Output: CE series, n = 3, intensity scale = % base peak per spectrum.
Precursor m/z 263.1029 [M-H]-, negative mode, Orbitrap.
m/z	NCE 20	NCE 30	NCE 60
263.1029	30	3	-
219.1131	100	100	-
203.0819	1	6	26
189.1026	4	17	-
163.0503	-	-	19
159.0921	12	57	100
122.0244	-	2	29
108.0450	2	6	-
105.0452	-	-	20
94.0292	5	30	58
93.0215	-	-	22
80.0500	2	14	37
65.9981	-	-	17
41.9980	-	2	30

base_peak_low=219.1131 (C12H15N2O2-); base_peak_high=159.0921 (C10H11N2-)
Formula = C13H16N2O4
Smiles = COc1ccnc(C(=O)NC(CC2CC2)C(=O)O)c1
